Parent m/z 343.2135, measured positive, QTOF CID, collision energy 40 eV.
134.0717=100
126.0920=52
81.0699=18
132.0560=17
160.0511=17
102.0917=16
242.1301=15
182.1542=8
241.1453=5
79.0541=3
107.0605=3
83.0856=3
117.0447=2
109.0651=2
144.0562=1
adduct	[M+H]+
candidate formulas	C19H26N4O2 (+1.9 ppm), C14H32FN2O4P (-6.3 ppm), C13H31ClN4O4 (+8.3 ppm); 35 CHNOPSFCl formulas within 10 ppm
formula	C19H26N4O2
smiles	CC(C)(C)C(=O)NC1CCC(C(=O)Nc2ccc3c[nH]nc3c2)CC1
